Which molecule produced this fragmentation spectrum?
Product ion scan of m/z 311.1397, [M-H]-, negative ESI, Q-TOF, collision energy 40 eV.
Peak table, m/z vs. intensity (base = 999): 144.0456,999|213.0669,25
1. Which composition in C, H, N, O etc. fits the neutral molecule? C18H20N2O3
2. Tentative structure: O=C(c1cc2ccccc2c(=O)[nH]1)N1CCOC2CCCCC21
